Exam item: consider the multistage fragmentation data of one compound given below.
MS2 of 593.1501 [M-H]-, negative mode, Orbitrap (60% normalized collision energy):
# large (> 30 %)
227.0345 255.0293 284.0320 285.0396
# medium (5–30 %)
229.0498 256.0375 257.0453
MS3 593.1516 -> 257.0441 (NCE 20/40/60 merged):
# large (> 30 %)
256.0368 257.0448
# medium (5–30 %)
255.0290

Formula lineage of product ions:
C27H29O15- -(C13H20O10)-> C14H9O5-
Formula: C27H30O15
Smiles: CC1OC(OCC2OC(Oc3c(-c4ccc(O)cc4)oc4cc(O)cc(O)c4c3=O)C(O)C(O)C2O)C(O)C(O)C1O
Name: Nicotiflorin
Reported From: Ginkgo biloba, Camellia sinensis, Prunus avium, Morinda morindoides and others
